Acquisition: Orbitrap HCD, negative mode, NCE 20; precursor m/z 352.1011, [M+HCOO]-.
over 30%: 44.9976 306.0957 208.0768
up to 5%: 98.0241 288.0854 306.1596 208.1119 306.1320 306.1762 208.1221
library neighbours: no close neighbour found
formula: C16H18FNO2S
fragments: 306.0957 C16H17FNO2S-
groups: amide, alcohol, benzene ring, thiophene, aryl fluoride
smiles: CC(O)(CNC(=O)Cc1ccc(F)cc1)Cc1ccsc1
name: 2-(4-fluorophenyl)-N-{2-hydroxy-2-[(thiophen-3-yl)methyl]propyl}acetamide
